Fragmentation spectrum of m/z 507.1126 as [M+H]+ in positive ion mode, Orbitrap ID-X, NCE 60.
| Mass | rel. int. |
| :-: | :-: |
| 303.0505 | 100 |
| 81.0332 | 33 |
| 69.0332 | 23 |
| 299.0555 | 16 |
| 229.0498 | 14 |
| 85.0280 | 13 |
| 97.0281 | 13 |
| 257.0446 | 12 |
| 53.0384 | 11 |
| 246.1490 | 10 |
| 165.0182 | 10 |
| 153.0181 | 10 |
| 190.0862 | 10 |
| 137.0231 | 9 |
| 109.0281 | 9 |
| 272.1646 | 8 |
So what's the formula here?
C23H22O13
Diagnostic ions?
153.0181 = flavonoid A-ring RDA ion (1,3A+)
Assigned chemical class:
Flavonoids / Flavonoid glycosides
What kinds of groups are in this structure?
ester; phenol; alcohol; glycoside; benzene ring
Annotated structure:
C(OC(C)=O)C1OC(Oc2c(-c3ccc(O)c(O)c3)oc3cc(O)cc(O)c3c2=O)C(O)C(O)C1O
Occurrence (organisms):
Morus alba, Consolida oliveriana, Morus indica, Morus bombycis and others
